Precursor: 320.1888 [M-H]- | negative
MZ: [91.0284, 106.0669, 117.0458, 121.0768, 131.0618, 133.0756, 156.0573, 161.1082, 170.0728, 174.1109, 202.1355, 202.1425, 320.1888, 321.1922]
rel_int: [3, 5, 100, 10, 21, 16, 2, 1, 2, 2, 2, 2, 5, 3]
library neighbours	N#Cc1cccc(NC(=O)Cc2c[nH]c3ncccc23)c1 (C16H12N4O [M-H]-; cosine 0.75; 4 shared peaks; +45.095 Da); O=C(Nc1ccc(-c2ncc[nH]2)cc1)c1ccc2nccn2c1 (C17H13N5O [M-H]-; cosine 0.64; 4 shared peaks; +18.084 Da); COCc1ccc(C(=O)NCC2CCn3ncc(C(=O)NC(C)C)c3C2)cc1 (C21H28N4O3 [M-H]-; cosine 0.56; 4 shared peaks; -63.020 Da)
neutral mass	321.1953
candidate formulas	C19H23N5 (+2.3 ppm), C15H28FNO5 (+2.9 ppm), C11H27N7O2S (+4.3 ppm), C18H27NO4 (+6.4 ppm); 17 CHNOPSFCl formulas within 10 ppm
formula	C19H23N5
fragments	133.0756 C8H9N2-; 131.0618 C8H7N2-; 117.0458 C7H5N2-
rdbe	11
smiles	c1cc(CN2CCCC2c2nc3c([nH]2)CCCC3)n2ccnc2c1
instrument	Bruker timsTOF Pro 2
collision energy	40 eV
ccs	182.0
